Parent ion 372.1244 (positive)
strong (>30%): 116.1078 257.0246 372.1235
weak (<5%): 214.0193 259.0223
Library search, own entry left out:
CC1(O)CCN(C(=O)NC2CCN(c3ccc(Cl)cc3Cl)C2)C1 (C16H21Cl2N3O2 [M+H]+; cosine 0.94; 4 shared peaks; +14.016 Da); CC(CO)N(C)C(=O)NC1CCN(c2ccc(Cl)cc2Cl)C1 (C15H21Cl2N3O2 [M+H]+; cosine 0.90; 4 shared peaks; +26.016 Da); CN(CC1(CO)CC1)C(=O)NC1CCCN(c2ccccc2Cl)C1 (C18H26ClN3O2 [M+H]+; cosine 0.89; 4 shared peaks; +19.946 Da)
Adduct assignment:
[M+H]+
Formula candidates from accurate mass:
C17H23Cl2N3O2 (+1.1 ppm), C13H18FN7O3S (-1.2 ppm), C10H19ClF5N5O2 (+6.4 ppm); 106 CHNOPSFCl formulas within 10 ppm
What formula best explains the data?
C17H23Cl2N3O2
Fragmentation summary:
257.0246 C11H11Cl2N2O+; 116.1078 C6H14NO+
Detected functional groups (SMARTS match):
alcohol, aniline nitrogen, urea, benzene ring, pyrrolidine, aryl chloride
Molecular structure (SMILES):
CC(C)(O)C1CN(C(=O)NC2CCN(c3ccc(Cl)cc3Cl)C2)C1
Which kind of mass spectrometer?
Bruker timsTOF Pro 2
Which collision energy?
20 eV
CCS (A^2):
189.4
